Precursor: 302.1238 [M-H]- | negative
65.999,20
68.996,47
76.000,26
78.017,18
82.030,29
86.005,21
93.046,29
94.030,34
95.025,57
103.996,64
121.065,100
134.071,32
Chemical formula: C12H16F3N5O
Fragmentation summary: 134.071 C7H8N3-; 103.996 C3F2NO-; 94.030 C5H4NO-; 82.030 C4H4NO-; 68.996 CF3-
Elucidated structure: O=C(CN1CCn2c(nnc2C2CC2)C1)NCC(F)(F)F
MS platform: Bruker timsTOF Pro 2
CE: 60 eV
Collision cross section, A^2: 170.3
